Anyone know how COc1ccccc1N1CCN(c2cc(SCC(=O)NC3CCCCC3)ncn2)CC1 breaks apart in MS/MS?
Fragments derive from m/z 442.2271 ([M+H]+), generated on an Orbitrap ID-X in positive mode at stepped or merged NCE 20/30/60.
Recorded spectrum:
125.0166 <3> 140.0274 <3> 146.0598 <3> 148.0754 <7> 153.0113 <5> 166.0431 <13> 168.0224 <11> 192.0589 <2> 194.0379 <7> 315.1272 <10> 343.1219 <100> 442.2262 <28>
